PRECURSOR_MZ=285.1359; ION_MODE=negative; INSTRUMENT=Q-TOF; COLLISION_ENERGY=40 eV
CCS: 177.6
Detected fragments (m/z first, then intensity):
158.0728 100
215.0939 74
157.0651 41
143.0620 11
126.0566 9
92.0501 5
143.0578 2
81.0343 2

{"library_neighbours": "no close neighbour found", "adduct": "[M-H]-", "formula": "C15H18N4O2", "precursor_ion": "C15H17N4O2-", "groups": "amide, benzene ring, pyrazole", "smiles": "CCCC(=O)NCC(=O)Nc1ccn(-c2ccccc2)n1", "name": "N-{[(1-phenyl-1H-pyrazol-3-yl)carbamoyl]methyl}butanamide"}
